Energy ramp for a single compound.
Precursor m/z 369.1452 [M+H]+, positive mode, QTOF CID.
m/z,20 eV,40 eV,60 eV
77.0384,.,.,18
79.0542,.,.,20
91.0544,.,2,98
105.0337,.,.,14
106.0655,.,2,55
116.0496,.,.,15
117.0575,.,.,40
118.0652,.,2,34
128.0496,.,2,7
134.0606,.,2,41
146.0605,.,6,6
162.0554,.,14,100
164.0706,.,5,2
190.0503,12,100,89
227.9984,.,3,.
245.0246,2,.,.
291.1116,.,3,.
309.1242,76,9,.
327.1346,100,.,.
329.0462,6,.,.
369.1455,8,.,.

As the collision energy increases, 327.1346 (C18H19N2O4+) gives way to 162.0554 (C9H8NO2+) as the dominant ion.
Which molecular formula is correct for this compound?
C20H20N2O5
Give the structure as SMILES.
CC(=O)OCCc1cccc(NC(=O)c2cccc(N3CCOC3=O)c2)c1
